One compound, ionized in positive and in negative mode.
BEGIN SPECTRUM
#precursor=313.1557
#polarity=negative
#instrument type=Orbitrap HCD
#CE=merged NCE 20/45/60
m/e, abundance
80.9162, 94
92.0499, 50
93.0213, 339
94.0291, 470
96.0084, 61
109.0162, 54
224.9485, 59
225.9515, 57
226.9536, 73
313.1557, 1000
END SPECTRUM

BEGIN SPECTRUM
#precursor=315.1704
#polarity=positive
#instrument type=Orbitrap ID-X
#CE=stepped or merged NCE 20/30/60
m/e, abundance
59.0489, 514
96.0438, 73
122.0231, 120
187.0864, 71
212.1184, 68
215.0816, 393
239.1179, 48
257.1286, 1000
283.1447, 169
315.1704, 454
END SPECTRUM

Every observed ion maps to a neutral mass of 314.1630 from 313.1557 as [M-H]-, 314.1631 from 315.1704 as [M+H]+.
{"formula": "C18H22N2O3", "fragments": "from the [M+H]+ precursor, 283.1447 C17H19N2O2+, 257.1286 C15H17N2O2+, 215.0816 C12H11N2O2+, 122.0231 C6H4NO2+, 59.0489 C3H7O+", "smiles": "c1(OCCOC)cc(C(=O)Nc2ccccc2C(C)C)ccn1", "name": "N-(2-isopropylphenyl)-2-(2-methoxyethoxy)isonicotinamide"}
